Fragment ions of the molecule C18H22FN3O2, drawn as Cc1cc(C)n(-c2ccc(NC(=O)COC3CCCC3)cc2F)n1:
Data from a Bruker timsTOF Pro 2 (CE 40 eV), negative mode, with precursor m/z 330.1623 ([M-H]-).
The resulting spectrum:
(330.162, 56)
(262.100, 40)
(205.086, 93)
(204.094, 999)
(189.073, 91)
(184.088, 82)
(143.062, 47)
CCS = 191.0
